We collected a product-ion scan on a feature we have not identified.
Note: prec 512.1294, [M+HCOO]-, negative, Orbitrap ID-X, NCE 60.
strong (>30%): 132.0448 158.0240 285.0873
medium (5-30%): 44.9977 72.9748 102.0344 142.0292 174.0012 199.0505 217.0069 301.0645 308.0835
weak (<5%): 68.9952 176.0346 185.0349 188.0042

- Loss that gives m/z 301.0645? C10H10FNO3
- Chemical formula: C24H22FN3O4S
- Which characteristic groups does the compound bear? amide, thioether, benzene ring, furan, pyrimidine, aryl fluoride
- Propose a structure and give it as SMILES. O=C(CSc1nc2c(oc3ccccc32)c(=O)n1CC1CCCO1)NCc1ccc(F)cc1
